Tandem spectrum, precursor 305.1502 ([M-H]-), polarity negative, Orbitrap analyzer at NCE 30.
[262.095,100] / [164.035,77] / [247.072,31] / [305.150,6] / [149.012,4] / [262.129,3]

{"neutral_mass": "306.1580", "candidate_formulas": "C16H22N2O4 (-1.6 ppm), C9H19FN8O3 (+3.5 ppm), C9H22N8O2S (-3.8 ppm); 12 CHNOPSFCl formulas within 5 ppm", "formula": "C16H22N2O4", "precursor_ion": "C16H21N2O4-", "groups": "amide; lactam; methoxy; benzene ring", "smiles": "COc1cc(NC(=O)C2CCCC(=O)N2)ccc1OC(C)C"}
